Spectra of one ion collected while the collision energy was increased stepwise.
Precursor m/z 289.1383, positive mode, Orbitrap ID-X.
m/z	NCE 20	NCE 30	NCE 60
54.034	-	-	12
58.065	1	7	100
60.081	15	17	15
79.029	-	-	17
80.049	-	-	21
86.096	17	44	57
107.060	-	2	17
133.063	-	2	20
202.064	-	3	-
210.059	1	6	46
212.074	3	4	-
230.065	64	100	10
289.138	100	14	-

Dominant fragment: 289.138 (C11H16F3N6+) at low energy, 58.065 (C3H8N+) at high energy.
ADDUCT: [M+H]+
FRAGMENTS: 230.065 C8H7F3N5+, 210.059 C8H6F2N5+, 86.096 C5H12N+, 60.081 C3H10N+, 58.065 C3H8N+, 54.034 C3H4N+
FORMULA: C11H15F3N6
SMILES: CCN(C)CCNc1ccc2nnc(C(F)(F)F)n2n1
